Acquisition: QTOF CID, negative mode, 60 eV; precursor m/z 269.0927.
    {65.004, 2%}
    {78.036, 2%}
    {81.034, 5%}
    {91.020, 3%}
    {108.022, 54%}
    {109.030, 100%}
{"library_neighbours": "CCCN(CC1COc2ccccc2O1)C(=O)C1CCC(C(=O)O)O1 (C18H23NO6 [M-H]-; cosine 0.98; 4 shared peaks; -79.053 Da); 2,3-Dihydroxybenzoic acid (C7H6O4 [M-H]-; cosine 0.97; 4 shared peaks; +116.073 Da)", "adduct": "[M-H]-", "neutral_mass": "270.1004", "formula": "C15H14N2O3", "precursor_ion": "C15H13N2O3-", "smiles": "O=C(NCC1COc2ccccc2O1)c1ccncc1"}
